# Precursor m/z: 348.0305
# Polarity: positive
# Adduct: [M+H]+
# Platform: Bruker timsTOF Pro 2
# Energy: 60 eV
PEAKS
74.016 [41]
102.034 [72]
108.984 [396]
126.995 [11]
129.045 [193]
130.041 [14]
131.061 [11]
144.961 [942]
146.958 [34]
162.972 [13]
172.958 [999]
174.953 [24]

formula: C16H11Cl2N3O2
smiles: Nc1nc(COC(=O)c2c(Cl)cccc2Cl)nc2ccccc12
